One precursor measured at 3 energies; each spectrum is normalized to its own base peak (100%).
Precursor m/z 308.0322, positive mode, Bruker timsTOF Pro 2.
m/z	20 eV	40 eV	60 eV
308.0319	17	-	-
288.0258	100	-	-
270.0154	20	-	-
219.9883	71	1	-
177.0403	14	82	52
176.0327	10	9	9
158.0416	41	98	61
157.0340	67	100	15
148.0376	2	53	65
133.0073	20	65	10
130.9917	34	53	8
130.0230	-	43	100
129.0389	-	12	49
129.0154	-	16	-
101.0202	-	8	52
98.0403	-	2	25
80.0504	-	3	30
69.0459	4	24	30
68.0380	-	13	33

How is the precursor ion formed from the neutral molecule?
[M+H]+
Formula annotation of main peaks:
288.0258 C10H8F2N3O3S+; 219.9883 C7H4F2NO3S+; 177.0403 C7H6F3NO+; 158.0416 C7H6F2NO+; 148.0376 C6H5F3N+; 69.0459 C3H5N2+; 68.0380 C3H4N2+
Molecular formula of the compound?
C10H8F3N3O3S
2D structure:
O=S(=O)(Nc1cc(C(F)(F)F)ccc1O)c1cn[nH]c1
